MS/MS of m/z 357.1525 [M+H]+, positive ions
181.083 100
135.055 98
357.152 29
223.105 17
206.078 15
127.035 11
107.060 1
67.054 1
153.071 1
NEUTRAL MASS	356.1449
FORMULA	C19H18F2N4O
FRAGMENTS	223.105 C12H13F2N2+, 181.083 C11H11F2+, 135.055 C7H7N2O+
GROUPS	benzene ring, aryl fluoride
SMILES	Fc1ccc(C2(c3noc(CCc4cnccn4)n3)CCCC2)c(F)c1
INSTRUMENT	Orbitrap ID-X
COLLISION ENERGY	NCE 20
